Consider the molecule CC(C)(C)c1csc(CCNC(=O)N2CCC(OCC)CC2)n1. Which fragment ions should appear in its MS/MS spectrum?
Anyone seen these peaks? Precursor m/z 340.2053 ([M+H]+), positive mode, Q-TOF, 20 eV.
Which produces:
1) 211.091:100 C10H15N2OS+
2) 130.124:33 C7H16NO+
3) 340.206:22 C17H30N3O2S+
4) 213.087:5
5) 168.085:5 C9H14NS+
6) 84.081:2 C5H10N+
